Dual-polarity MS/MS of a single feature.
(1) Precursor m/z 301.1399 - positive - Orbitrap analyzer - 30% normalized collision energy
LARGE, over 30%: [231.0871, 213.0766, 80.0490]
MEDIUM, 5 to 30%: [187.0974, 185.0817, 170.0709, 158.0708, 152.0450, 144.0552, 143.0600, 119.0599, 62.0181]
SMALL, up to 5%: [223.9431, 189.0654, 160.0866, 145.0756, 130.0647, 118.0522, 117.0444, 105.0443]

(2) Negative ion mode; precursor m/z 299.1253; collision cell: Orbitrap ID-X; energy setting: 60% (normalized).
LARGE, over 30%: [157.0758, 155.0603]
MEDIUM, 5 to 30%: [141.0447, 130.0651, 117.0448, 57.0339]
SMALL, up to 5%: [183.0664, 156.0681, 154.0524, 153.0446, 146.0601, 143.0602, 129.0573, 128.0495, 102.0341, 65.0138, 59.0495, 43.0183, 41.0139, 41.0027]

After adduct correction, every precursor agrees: 300.1326 from 301.1399 as [M+H]+; 300.1326 from 299.1253 as [M-H]-.
Top-ranked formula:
C14H16N6O2
Note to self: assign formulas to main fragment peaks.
from the [M+H]+ precursor, 143.0600 C9H7N2+; 130.0647 C9H8N+; 80.0490 C5H6N+
SMILES:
CC1=C(C(=O)OC(C)C)C(c2cccnc2)n2nnnc2N1
